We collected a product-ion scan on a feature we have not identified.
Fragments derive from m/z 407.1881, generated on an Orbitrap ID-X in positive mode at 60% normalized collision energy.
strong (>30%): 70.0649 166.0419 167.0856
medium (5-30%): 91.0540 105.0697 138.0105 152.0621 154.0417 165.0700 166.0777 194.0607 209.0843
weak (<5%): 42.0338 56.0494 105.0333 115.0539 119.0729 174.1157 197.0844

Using [M+H]+, the arithmetic 407.1881 - 1.0073 gives 406.1808 Da for M.
Taking C25H27ClN2O from the 65 candidates at 5 ppm (-0.9 ppm error, RDBE 13).
So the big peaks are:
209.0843 C11H14ClN2+, loss of C14H14O
167.0856 C13H11+, loss of C12H17ClN2O
166.0777 C13H10+, loss of C12H18ClN2O
166.0419 C9H9ClN+, loss of C16H19NO
165.0700 C13H9+, loss of C12H19ClN2O
154.0417 C8H9ClN+, loss of C17H19NO
138.0105 C7H5ClN+, loss of C18H23NO
105.0697 C8H9+, loss of C17H19ClN2O
70.0649 C4H8N+, loss of C21H20ClNO
Structure: OC(CN1CCN(c2cccc(Cl)c2)CC1)C(c1ccccc1)c1ccccc1 (C25H27ClN2O).
